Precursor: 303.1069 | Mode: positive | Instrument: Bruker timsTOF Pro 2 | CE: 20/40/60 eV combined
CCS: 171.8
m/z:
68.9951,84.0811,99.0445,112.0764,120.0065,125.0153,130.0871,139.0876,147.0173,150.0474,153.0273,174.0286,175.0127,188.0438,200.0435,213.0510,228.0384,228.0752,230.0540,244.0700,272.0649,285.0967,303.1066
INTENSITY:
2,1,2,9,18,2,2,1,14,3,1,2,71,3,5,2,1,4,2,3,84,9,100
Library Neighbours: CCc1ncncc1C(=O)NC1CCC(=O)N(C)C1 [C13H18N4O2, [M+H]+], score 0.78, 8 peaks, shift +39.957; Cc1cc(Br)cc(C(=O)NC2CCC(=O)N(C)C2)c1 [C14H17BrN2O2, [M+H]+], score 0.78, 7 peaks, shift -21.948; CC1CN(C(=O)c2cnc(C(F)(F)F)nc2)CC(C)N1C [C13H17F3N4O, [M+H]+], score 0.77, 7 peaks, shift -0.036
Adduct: [M+H]+
Candidate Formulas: C12H13F3N4O2 (+1.9 ppm), C17H16ClFN2 (+3.4 ppm), C9H14N6O6 (+7.1 ppm), C7H16F2N6O3S (+7.8 ppm), C10H12F6N4 (+10.0 ppm); 48 CHNOPSFCl formulas within 10 ppm
Formula: C12H13F3N4O2
Fragments: 285.0967 C12H12F3N4O+, 272.0649 C11H9F3N3O2+, 244.0700 C10H9F3N3O+, 228.0752 C10H9F3N3+, 200.0435 C8H5F3N3+, 175.0127 C6H2F3N2O+, 147.0173 C5H2F3N2+, 112.0764 C6H10NO+
Rdbe: 7
Smiles: CN1CC(NC(=O)c2cnc(C(F)(F)F)nc2)CCC1=O
